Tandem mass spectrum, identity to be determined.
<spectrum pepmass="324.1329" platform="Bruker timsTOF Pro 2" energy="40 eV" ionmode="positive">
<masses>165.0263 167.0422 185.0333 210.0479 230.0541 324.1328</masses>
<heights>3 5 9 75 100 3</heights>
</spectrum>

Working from [M+H]+: M = 324.1329 - 1.0073 = 323.1256 Da.
Elemental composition C16H16F3N3O (+3.3 ppm, RDBE 9), picked from 42 formulas within 10 ppm.
Major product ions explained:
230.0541 C9H7F3N3O+, loss of C7H10
210.0479 C9H6F2N3O+, loss of C7H11F
185.0333 C8H4F3N2+, loss of C8H13NO
Everything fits N-(1-methylcyclohex-3-en-1-yl)-2-(trifluoromethyl)imidazo[1,2-a]pyridine-6-carboxamide, C16H16F3N3O, SMILES c1cc(C(=O)NC2(C)CC=CCC2)cn2cc(C(F)(F)F)nc12.
